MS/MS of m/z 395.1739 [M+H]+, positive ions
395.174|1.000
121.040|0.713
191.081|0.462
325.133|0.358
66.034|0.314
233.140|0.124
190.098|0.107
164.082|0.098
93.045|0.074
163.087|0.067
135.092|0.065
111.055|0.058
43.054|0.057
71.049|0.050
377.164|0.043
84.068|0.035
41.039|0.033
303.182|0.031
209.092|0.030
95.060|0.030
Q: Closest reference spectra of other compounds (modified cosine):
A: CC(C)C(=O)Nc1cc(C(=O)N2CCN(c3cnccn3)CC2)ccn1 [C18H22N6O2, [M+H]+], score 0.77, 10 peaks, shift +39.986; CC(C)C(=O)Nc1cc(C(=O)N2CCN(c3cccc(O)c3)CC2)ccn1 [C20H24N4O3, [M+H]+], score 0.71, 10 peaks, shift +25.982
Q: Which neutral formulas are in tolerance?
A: C17H28ClFN2O5 (-1.2 ppm), C21H23ClN6 (-1.6 ppm), C18H26N4O4S (-2.2 ppm), C18H32ClO5P (-2.4 ppm), C13H29F3N4O2S2 (-4.5 ppm); 55 CHNOPSFCl formulas within 5 ppm
Q: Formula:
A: C18H26N4O4S
Q: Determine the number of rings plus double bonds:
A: 8
Q: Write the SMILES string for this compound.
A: CC(C)C(=O)Nc1cc(C(=O)N2CCN(C3CCS(=O)(=O)C3)CC2)ccn1
Q: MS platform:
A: Orbitrap ID-X, MSn scans merged into one pseudo-MS2
Q: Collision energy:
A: stepped or merged NCE 20/40/45/60
